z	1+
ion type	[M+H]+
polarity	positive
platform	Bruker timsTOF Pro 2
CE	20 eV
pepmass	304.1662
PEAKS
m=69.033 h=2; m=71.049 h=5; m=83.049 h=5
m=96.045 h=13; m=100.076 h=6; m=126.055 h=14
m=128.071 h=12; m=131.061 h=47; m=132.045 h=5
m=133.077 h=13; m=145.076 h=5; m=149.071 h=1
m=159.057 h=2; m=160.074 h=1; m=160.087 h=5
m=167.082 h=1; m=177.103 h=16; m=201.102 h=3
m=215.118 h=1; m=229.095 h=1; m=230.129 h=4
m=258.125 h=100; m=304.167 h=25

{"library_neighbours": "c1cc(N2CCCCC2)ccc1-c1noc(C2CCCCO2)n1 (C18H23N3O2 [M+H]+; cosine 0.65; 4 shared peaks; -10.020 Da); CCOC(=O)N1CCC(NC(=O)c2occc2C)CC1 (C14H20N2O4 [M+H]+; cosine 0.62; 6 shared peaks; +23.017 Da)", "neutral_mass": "303.1583", "candidate_formulas": "C16H21N3O3 (+2.1 ppm), C13H25ClF3NO (+4.1 ppm), C11H22ClN7O (+4.9 ppm), C14H18FN7 (-6.1 ppm), C16H21F4N (-6.9 ppm); 20 CHNOPSFCl formulas within 10 ppm", "formula": "C16H21N3O3", "fragments": "258.125 C14H16N3O2+, 177.103 C10H13N2O+, 133.077 C8H9N2+, 131.061 C8H7N2+, 100.076 C5H10NO+", "smiles": "CCOCc1ccccc1-c1noc(C2OCCC2CN)n1"}
